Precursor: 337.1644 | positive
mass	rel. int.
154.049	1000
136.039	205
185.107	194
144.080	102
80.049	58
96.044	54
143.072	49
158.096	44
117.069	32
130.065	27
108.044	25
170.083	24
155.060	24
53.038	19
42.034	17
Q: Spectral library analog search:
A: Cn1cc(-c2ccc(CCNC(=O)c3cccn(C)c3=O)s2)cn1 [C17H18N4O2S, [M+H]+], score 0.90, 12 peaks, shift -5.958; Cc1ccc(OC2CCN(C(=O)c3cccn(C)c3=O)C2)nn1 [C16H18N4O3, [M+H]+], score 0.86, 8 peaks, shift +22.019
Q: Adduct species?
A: [M+H]+
Q: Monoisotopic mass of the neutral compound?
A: 336.1586
Q: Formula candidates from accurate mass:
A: C11H21F5N4O2 (-4.0 ppm), C11H21FN6O5 (+4.1 ppm), C19H20N4O2 (-4.5 ppm), C9H23F3N6O2S (+4.7 ppm), C10H22FN8O2P (-4.8 ppm); 23 CHNOPSFCl formulas within 5 ppm
Q: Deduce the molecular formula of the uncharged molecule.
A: C19H20N4O2
Q: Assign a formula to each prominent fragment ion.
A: 185.107 C12H13N2+; 136.039 C7H6NO2+; 96.044 C5H6NO+; 80.049 C5H6N+
Q: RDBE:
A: 12
Q: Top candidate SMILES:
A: Cn1cc(-c2ccc(CCNC(=O)c3cccn(C)c3=O)cc2)cn1
Q: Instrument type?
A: Orbitrap ID-X
Q: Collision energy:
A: 60% (normalized)
